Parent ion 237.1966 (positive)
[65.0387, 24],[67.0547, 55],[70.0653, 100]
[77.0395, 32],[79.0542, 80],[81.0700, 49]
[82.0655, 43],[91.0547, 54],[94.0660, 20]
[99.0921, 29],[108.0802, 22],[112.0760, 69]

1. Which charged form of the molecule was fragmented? [M+H-CH3OH]+
2. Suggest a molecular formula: C15H28N2O2
3. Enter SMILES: COC1(CN2CCN(C(C)=O)CC2)CCCCCC1
4. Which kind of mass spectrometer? Bruker timsTOF Pro 2
5. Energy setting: 60 eV
6. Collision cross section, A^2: 161.0
